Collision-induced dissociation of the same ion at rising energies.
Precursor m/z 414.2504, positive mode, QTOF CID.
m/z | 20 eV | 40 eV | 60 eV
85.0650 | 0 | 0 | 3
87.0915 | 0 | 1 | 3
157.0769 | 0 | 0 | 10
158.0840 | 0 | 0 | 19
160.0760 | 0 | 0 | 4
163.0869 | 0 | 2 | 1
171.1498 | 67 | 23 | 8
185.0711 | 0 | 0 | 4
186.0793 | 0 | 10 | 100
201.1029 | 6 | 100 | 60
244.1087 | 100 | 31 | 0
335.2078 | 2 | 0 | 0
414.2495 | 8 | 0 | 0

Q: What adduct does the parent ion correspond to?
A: [M+H]+
Q: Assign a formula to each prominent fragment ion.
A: 244.1087 C13H14N3O2+, 201.1029 C12H13N2O+, 171.1498 C9H19N2O+, 158.0840 C10H10N2+
Q: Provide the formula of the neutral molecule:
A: C22H31N5O3
Q: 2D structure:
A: COc1cccc(C(NC(=O)N2CCN(CC3CCCO3)CC2)c2nccn2C)c1
